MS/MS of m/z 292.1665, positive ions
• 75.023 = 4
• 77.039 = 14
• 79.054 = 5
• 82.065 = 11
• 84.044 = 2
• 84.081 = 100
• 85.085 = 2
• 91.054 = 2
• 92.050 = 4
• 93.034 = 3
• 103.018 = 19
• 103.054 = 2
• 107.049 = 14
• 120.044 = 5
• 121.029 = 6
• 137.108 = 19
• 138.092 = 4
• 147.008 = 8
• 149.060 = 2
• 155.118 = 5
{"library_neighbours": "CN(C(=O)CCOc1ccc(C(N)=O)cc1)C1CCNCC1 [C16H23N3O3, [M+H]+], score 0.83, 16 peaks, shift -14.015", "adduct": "[M+H]+", "neutral_mass": "291.1583", "formula": "C15H21N3O3", "diagnostic_ions": "84.081 = tetrahydropyridinium (piperidine type), 77.039 = phenyl", "groups": "amide, primary amine, benzene ring, piperidine", "smiles": "NC(=O)c1ccc(OCCC(=O)N2CCCC(N)C2)cc1", "name": "4-[3-(3-aminopiperidin-1-yl)-3-oxopropoxy]benzamide", "instrument": "Bruker timsTOF Pro 2", "collision_energy": "60 eV", "ccs": "160.1"}
